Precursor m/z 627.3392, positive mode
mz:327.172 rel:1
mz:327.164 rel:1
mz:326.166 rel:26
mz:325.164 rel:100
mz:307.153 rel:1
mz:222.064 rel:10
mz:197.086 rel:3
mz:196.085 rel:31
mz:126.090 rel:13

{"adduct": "[2M+Na]+", "formula": "C16H22N4O2", "smiles": "c1(C)cn(-c2ccccc2)nc1NC(=O)NCC(O)C(C)C", "name": "3-(2-hydroxy-3-methylbutyl)-1-(4-methyl-1-phenyl-1H-pyrazol-3-yl)urea", "instrument": "Bruker timsTOF Pro 2", "collision_energy": "60 eV", "ccs": "258.1"}
